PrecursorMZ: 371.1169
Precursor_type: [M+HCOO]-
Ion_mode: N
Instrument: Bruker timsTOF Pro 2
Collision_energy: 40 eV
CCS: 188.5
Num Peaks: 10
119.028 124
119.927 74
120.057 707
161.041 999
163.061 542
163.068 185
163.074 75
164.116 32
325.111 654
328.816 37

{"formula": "C17H15FN4O2", "smiles": "O=C(NC1CCc2ncnn2C1)c1ccc(-c2ccccc2F)o1"}
